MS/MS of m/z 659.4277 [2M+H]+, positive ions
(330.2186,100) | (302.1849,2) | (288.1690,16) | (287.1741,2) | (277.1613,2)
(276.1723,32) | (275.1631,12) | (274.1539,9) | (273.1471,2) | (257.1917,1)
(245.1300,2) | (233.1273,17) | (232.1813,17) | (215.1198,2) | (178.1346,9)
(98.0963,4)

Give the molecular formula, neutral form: C19H27N3O2
Note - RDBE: 8
What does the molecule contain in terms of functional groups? amide, tertiary amine, aniline nitrogen, benzene ring, piperazine
Write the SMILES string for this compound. O=C(Nc1cccc(N2CCN(CC3CC3)CC2)c1)C1CCCO1
Instrument: Bruker timsTOF Pro 2
Energy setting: 60 eV
Collision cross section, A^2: 260.8
